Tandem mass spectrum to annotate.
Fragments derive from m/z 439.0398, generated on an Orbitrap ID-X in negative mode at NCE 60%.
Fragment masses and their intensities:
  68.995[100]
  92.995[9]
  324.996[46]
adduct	[M-H]-
neutral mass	440.0475
precursor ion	C16H10ClF6N4O2-
fragments	68.995 CF3-
formula	C16H11ClF6N4O2
rdbe	10
groups	benzene ring, pyrimidine, trifluoromethyl, aryl chloride
smiles	Cn1c2c(c(=O)n(C)c1=O)C(C(F)(F)F)(C(F)(F)F)N=C(c1ccc(Cl)cc1)N2
